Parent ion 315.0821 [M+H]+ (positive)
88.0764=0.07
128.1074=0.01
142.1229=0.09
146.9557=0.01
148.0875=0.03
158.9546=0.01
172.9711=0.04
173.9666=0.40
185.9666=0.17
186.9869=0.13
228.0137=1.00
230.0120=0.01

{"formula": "C12H19BrN4O", "fragments": "228.0137 C8H11BrN3+, 185.9666 C5H5BrN3+, 173.9666 C4H5BrN3+", "name": "5-bromo-N-[2-methyl-2-(morpholin-4-yl)propyl]pyrimidin-4-amine", "smiles": "C(Nc1ncncc1Br)C(C)(C)N1CCOCC1", "instrument": "Bruker timsTOF Pro 2", "collision_energy": "40 eV", "ccs": "159.4"}
